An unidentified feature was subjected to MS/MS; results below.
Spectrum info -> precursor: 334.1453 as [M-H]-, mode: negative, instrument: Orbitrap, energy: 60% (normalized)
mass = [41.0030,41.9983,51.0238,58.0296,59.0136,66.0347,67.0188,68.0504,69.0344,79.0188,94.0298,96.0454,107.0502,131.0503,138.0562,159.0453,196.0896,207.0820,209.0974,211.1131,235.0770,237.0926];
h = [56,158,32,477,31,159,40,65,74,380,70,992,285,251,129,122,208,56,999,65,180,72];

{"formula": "C21H21NO3", "smiles": "Cc1ccc(O)c(C(CC(=O)NCc2ccco2)c2ccccc2)c1", "name": "N-(furan-2-ylmethyl)-3-(2-hydroxy-5-methylphenyl)-3-phenylpropanamide"}
